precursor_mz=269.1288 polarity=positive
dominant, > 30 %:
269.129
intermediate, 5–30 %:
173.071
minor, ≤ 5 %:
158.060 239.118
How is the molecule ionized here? [M+H]+. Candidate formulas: C16H16N2O2 (+1.3 ppm), C10H22Cl2N4 (-2.3 ppm), C13H20ClF3 (+3.6 ppm); 11 CHNOPSFCl formulas within 5 ppm. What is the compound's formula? C16H16N2O2. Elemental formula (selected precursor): C16H17N2O2+. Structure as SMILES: O=C(NC1C=CC(CO)C1)c1cccc2cnccc12. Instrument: Orbitrap ID-X. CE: NCE 20%.
